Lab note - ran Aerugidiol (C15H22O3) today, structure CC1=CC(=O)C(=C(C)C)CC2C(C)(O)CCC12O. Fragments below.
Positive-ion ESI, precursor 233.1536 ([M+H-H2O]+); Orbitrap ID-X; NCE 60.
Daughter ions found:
[43.0178=96% / 79.0540=28% / 91.0540=100% / 105.0696=62% / 119.0852=35% / 129.0695=35% / 131.0853=30% / 147.0801=31%]
